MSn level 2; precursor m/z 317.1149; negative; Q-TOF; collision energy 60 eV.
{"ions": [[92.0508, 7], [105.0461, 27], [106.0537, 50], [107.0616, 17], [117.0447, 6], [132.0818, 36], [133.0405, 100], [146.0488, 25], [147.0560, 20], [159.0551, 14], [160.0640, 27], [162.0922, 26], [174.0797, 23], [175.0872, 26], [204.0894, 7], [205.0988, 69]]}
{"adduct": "[M-H]-", "neutral_mass": "318.1216", "precursor_ion": "C16H17N2O5-", "fragments": "205.0988 C11H13N2O2-, 133.0405 C7H5N2O-, 106.0537 C6H6N2-", "formula": "C16H18N2O5", "rdbe": "9", "groups": "carboxylic acid, amide, benzene ring", "smiles": "C1(C(=O)Nc2ccc(NC(=O)C3(C(=O)O)CC3)cc2)CCCO1", "name": "1-{[4-(oxolane-2-amido)phenyl]carbamoyl}cyclopropane-1-carboxylic acid"}
